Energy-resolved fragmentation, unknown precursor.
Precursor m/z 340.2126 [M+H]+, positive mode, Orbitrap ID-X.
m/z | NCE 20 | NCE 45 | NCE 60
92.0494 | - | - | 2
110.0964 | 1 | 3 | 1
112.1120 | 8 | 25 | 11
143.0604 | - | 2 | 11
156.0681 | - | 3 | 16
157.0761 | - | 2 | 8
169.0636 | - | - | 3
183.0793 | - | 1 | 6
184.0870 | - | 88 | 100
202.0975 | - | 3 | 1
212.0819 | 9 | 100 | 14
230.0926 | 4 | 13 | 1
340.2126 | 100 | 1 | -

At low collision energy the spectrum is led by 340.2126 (C19H26N5O+); at high energy, 184.0870 (C11H10N3+) takes over.
Q: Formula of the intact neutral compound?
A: C19H25N5O
Q: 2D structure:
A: Cc1ccc(Nc2cccc(C(=O)NCC3(C)CCNCC3)c2)nn1
